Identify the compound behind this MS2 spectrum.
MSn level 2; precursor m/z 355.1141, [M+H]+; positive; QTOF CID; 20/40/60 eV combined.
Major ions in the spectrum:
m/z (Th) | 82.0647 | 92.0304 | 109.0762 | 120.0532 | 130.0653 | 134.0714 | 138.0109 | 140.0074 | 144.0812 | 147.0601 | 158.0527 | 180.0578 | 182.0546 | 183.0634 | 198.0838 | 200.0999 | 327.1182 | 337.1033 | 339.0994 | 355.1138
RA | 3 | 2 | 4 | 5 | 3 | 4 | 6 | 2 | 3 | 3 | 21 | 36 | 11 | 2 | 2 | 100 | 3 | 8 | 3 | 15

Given [M+H]+, one obtains M = 355.1141 - 1.0073 = 354.1068 Da.
Elemental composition C16H17ClF2N4O (+2.6 ppm, RDBE 9), picked from 105 formulas within 10 ppm.
Sub-formulas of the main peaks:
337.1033 C16H16ClF2N4+, loss of water (H2O)
200.0999 C9H12F2N3+, loss of C7H6ClNO
180.0578 C10H11ClN+, loss of C6H7F2N3O
158.0527 C6H6F2N3+, loss of C10H12ClNO
138.0109 C7H5ClN+, loss of C9H13F2N3O
134.0714 C7H8N3+, loss of C9H10ClF2NO
Formula C16H17ClF2N4O - structure O=C1C(Nc2cnn(CC(F)F)c2)CCCN1c1ccccc1Cl.
